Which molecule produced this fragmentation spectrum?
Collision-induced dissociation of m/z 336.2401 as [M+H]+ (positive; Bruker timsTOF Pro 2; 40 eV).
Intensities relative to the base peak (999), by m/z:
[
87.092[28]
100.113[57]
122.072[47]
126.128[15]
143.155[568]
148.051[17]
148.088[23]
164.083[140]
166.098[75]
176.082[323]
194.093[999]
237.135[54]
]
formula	C17H29N5O2
smiles	CC(C)C1CN(C)CCN1C(=O)Cc1nnc(C2CCOCC2)[nH]1
